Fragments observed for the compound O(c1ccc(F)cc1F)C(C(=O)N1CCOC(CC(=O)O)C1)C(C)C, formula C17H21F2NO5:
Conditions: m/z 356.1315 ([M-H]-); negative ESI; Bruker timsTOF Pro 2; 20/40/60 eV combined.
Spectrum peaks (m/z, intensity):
strong (>30%): 129.0160 [C6H3F2O-] 356.1318 [C17H20F2NO5-]
medium (5-30%): 89.0040 109.0102 181.0669 [C10H10FO2-] 209.0597 211.0580 [C11H9F2O2-] 229.0678
weak (<5%): 208.0780 [C11H11FNO2-]
CCS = 180.1
